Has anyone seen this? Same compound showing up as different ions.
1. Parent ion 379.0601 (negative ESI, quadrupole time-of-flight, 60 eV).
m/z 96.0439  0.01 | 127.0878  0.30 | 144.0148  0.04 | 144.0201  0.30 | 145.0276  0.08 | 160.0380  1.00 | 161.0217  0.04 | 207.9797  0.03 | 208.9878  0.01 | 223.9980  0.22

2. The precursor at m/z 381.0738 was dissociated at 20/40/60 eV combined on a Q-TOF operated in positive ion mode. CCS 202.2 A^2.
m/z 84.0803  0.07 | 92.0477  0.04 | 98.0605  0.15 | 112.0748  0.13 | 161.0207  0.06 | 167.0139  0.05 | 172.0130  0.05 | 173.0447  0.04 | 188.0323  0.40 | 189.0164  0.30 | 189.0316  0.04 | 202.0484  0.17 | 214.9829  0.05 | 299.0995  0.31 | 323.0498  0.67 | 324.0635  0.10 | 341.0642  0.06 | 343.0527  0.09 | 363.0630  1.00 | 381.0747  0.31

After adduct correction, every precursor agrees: 380.0674 from 379.0601 as [M-H]-; 380.0665 from 381.0738 as [M+H]+.
formula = C14H15F3N2O5S
fragments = from the [M-H]- precursor, 161.0217 C7H4F3O-; 145.0276 C7H4F3-; 144.0201 C7H3F3-; 127.0878 C6H11N2O-
smiles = CC1(CNS(=O)(=O)c2ccc(C(=O)O)c(C(F)(F)F)c2)CCC(=O)N1
